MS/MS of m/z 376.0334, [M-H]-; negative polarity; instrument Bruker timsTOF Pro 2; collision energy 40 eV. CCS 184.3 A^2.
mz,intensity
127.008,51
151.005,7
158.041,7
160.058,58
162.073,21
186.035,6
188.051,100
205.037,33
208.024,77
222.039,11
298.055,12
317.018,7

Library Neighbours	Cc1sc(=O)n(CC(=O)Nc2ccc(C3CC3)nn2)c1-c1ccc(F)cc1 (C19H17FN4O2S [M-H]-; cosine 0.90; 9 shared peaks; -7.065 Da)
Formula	C17H13ClFN3O2S
Fragments	222.039 C11H9FNOS-, 208.024 C10H7FNOS-, 205.037 C11H8FNS-, 151.005 C7H4ClN2-
Rdbe	12
Smiles	Cc1sc(=O)n(CC(=O)Nc2ccc(Cl)cn2)c1-c1ccc(F)cc1
Name	N-(5-chloropyridin-2-yl)-2-[4-(4-fluorophenyl)-5-methyl-2-oxo-2,3-dihydro-1,3-thiazol-3-yl]acetamide
